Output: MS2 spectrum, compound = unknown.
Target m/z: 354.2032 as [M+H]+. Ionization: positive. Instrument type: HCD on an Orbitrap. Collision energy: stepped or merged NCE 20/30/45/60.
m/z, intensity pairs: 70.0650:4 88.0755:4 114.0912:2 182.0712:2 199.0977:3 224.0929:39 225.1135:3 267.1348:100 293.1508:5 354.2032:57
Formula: C18H23N7O
Smiles: Cn1ncc2c(Nc3ccccc3)nc(N3CCN(CCO)CC3)nc21
